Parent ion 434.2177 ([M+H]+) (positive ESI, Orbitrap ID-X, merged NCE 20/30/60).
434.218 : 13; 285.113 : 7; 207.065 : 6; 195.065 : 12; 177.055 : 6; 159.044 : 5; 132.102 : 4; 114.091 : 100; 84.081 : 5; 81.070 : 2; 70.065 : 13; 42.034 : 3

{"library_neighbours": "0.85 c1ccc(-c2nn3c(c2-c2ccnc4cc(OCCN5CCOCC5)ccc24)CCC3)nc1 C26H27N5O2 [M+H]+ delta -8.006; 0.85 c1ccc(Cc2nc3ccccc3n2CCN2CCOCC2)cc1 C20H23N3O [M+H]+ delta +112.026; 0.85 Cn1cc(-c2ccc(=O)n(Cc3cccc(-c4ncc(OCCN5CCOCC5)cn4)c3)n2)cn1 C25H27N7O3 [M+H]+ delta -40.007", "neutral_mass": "433.2101", "formula": "C23H31NO7", "fragments": "285.113 C17H17O4+, 207.065 C11H11O4+, 195.065 C10H11O4+, 177.055 C10H9O3+, 159.044 C10H7O2+, 114.091 C6H12NO+, 84.081 C5H10N+, 70.065 C4H8N+", "class": "Organoheterocyclic compounds > Isocoumarans > Isobenzofuranones", "name": "mycophenolate mofetil", "smiles": "COc1c(C)c2c(c(O)c1CC=C(C)CCC(=O)OCCN1CCOCC1)C(=O)OC2"}
